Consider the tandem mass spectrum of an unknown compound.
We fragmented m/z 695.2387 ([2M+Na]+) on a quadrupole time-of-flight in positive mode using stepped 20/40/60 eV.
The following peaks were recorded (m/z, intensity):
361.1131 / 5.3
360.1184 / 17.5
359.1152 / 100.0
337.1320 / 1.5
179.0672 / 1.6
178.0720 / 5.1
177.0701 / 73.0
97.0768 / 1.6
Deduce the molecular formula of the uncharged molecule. C15H20N4O3S
In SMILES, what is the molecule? Cc1cccc(-c2nc(CN3CCN(S(C)(=O)=O)CC3)no2)c1
